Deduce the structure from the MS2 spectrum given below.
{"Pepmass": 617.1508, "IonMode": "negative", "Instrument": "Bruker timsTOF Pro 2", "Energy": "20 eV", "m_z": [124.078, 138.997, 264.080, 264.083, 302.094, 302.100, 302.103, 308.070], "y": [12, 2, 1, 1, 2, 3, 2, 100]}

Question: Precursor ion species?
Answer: [2M-H]-
Question: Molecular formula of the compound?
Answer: C13H15N3O4S
Question: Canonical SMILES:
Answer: c1(C(C)(C)C)cc(C(=O)NCc2nc(C(=O)O)cs2)no1
